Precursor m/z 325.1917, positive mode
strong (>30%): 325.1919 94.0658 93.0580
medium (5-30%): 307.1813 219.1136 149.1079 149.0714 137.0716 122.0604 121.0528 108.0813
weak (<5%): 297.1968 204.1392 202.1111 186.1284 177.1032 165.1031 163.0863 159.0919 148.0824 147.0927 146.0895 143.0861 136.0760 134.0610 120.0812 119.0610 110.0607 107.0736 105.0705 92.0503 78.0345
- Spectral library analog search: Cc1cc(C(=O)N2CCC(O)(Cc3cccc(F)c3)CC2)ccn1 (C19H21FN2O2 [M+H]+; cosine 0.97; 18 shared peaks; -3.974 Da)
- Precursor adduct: [M+H]+
- Neutral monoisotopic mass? 324.1838
- Determine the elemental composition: C20H24N2O2
- Exercise: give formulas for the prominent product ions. 149.0714 C8H9N2O+, 122.0604 C7H8NO+, 121.0528 C7H7NO+, 94.0658 C6H8N+, 93.0580 C6H7N+
- rdbe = 10
- Suggested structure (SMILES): Cc1cccc(CC2(O)CCN(C(=O)c3ccnc(C)c3)CC2)c1
- MS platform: Bruker timsTOF Pro 2
- Collision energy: 40 eV
- CCS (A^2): 191.7
